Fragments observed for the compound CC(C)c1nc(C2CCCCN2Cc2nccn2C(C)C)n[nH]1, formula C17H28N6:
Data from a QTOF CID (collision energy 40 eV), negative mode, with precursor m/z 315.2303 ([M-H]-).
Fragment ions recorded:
strong, 30-100%:
193.1461 315.2316
medium, 5-30%:
136.0879 191.1295 205.1447
weak, 0-5%:
162.1041
Ion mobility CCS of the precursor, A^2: 178.1
